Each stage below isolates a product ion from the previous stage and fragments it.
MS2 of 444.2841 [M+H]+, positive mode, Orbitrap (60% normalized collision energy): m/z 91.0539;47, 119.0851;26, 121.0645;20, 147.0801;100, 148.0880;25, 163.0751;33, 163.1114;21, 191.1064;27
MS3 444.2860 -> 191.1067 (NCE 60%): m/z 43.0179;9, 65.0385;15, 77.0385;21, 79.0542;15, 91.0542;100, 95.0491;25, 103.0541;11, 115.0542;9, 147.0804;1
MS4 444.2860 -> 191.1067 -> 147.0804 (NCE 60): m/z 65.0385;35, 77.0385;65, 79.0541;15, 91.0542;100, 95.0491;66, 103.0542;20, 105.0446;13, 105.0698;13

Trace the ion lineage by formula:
C25H38N3O4+ -(C13H23N3O2)-> C12H15O2+ -(C2H4O)-> C10H11O+
- Formula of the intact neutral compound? C25H37N3O4
- SMILES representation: C1(NC(=O)CC2CCN(C(=O)NCc3cc4c(cc3OCC)CC(C)O4)CC2)CCCC1
